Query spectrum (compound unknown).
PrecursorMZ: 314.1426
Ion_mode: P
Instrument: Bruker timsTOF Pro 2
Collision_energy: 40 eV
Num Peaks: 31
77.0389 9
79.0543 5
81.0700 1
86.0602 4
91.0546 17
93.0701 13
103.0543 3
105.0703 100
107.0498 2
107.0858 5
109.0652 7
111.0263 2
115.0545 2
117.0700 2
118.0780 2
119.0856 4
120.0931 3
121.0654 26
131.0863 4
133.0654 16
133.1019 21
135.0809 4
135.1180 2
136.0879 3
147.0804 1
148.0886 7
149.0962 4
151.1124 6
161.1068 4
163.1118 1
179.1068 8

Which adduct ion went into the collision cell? [M+H]+. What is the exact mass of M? 313.1348. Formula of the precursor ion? C15H24NO4S+. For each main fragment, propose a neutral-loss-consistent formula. 133.1019 C10H13+; 121.0654 C8H9O+; 105.0703 C8H9+. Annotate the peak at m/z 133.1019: C10H13+. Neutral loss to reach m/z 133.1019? C5H11NO4S. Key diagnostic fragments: 91.0546 = benzyl/tropylium, 77.0389 = phenyl. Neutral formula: C15H23NO4S. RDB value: 5. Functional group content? methoxy; sulfonamide; benzene ring; morpholine. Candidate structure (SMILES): O1CCN(S(=O)(=O)c2cc(C(C)C)c(C)cc2OC)CC1.
